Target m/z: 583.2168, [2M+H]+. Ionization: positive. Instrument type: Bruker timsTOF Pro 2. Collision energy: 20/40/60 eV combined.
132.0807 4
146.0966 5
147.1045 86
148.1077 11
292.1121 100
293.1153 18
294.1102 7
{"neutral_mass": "291.1041", "formula": "C14H17N3O2S", "smiles": "Cn1cnc(S(=O)(=O)N2CCCCc3ccccc32)c1"}
